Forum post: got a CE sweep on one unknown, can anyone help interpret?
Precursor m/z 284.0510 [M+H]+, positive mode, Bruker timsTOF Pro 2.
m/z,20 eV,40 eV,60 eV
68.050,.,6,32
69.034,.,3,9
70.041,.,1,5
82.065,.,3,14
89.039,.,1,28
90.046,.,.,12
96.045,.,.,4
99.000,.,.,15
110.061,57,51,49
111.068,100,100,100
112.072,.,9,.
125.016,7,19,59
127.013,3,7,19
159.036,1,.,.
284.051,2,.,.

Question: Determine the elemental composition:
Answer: C13H14ClNO2S
Question: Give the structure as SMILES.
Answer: Cc1nc(CS(=O)Cc2ccc(Cl)cc2)oc1C
